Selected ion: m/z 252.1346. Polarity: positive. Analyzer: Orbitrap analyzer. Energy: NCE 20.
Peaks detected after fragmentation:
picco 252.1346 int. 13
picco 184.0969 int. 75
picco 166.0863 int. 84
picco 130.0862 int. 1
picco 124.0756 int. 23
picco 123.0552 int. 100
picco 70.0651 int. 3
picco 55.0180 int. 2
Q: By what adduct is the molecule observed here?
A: [M+H]+
Q: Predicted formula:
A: C12H17N3O3
Q: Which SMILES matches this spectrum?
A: O=C(O)CC1CCCN1C(=O)CCn1cccn1
Q: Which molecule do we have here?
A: 2-{1-[3-(1H-pyrazol-1-yl)propanoyl]pyrrolidin-2-yl}acetic acid
